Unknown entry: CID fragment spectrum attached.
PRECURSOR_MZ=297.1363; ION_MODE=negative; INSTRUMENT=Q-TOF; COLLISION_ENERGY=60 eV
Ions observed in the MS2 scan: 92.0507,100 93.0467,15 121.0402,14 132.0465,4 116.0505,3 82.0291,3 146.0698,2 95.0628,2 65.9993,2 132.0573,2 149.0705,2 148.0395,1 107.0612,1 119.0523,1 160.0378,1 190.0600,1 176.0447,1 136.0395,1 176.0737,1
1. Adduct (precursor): [M-H]-
2. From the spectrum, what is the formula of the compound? C16H18N4O2
3. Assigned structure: c1ccccc1N1CCN(C(=O)Cc2cc(C)[nH]n2)CC1=O
4. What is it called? 4-[2-(5-methyl-1H-pyrazol-3-yl)acetyl]-1-phenylpiperazin-2-one
